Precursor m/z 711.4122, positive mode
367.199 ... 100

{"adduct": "[2M+Na]+", "neutral_mass": "344.2100", "formula": "C20H28N2O3", "fragments": "367.199 C20H28N2NaO3+", "instrument": "Bruker timsTOF Pro 2", "collision_energy": "40 eV", "ccs": "262.8"}
